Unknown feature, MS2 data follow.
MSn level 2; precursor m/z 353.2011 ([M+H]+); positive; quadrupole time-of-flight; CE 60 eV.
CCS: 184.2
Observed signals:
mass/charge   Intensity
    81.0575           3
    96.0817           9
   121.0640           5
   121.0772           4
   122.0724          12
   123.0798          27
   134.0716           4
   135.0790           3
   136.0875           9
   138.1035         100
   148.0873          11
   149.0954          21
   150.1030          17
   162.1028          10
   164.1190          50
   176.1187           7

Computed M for [M+H]+: 353.2011 - 1.0073 = 352.1938
Taking C17H28N4O2S from the 37 candidates at 10 ppm (+1.5 ppm error, RDBE 6).
Fragment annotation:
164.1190 C9H14N3+, loss of C8H15NO2S
150.1030 C8H12N3+, loss of C9H17NO2S
148.0873 C8H10N3+, loss of C9H19NO2S
138.1035 C7H12N3+, loss of C10H17NO2S
122.0724 C6H8N3+, loss of C11H21NO2S
Annotation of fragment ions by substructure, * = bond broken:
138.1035 *N(*)c1nccc(C(C)C)n1
Solution: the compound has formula C17H28N4O2S and SMILES CC(C)c1ccnc(N2CCN(S(=O)(=O)CC3CCCC3)CC2)n1.
